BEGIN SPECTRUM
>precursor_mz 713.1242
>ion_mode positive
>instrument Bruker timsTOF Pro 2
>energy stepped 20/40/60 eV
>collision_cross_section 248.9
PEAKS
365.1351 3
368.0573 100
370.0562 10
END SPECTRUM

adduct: [2M+Na]+
formula: C17H15NO5S
precursor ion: C34H30N2NaO10S2+
